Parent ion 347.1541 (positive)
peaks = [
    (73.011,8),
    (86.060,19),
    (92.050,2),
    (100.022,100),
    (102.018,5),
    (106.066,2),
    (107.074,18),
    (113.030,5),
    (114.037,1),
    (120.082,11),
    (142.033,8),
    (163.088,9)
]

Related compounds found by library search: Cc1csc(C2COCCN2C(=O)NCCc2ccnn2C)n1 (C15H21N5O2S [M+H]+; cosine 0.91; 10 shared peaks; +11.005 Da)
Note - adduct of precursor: [M+H]+
Elemental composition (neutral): C17H22N4O2S
Top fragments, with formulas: 163.088 C9H11N2O+, 142.033 C6H8NOS+, 120.082 C8H10N+, 113.030 C5H7NS+, 107.074 C7H9N+, 100.022 C4H6NS+, 86.060 C4H8NO+
What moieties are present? urea; pyridine; morpholine; thiazole
Canonical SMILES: Cc1ccc(CCNC(=O)N2CCOCC2c2nc(C)cs2)cn1
Instrument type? Bruker timsTOF Pro 2
Energy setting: 60 eV
Collision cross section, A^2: 172.5
